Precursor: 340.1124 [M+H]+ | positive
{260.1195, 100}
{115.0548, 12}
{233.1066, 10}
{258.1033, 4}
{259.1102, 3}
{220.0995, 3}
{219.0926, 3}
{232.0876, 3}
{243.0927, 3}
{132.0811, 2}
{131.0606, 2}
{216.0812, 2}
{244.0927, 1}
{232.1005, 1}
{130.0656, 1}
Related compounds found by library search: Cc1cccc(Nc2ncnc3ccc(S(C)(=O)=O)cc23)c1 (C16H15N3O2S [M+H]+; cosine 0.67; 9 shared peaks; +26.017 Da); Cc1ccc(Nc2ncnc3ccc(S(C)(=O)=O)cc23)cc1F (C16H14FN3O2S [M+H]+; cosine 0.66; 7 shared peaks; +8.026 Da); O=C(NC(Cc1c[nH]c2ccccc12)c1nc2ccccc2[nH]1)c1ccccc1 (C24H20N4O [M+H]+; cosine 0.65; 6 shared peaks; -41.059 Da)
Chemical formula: C18H17N3O2S
MS2 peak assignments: 260.1195 C17H14N3+; 258.1033 C17H12N3+; 115.0548 C9H7+
Detected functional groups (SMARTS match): sulfone, aniline nitrogen, benzene ring, pyrimidine
Enter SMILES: CS(=O)(=O)c1ccc2ncnc(Nc3ccc4c(c3)CCC4)c2c1
Instrument: Bruker timsTOF Pro 2
Collision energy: 60 eV
CCS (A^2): 188.0
